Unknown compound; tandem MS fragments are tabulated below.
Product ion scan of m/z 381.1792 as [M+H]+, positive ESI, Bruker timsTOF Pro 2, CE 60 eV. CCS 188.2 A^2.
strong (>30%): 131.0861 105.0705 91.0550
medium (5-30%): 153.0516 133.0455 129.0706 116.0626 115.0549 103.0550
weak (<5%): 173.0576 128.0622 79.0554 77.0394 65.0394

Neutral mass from [M+H]+: 381.1792 - 1.0073 = 380.1719 Da.
formula_candidates=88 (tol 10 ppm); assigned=C20H23F3N2O2; error=+2.0 ppm; rdbe=9
Fragment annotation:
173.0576 C9H8F3+, loss of C11H16N2O2
153.0516 C9H7F2+, loss of C11H17FN2O2
116.0626 C9H8+, loss of C11H16F3N2O2
The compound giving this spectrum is 3-(2-hydroxy-4-phenylbutyl)-1-[(1R)-1-[4-(trifluoromethyl)phenyl]ethyl]urea, C20H23F3N2O2, SMILES CC(NC(=O)NCC(O)CCc1ccccc1)c1ccc(C(F)(F)F)cc1.
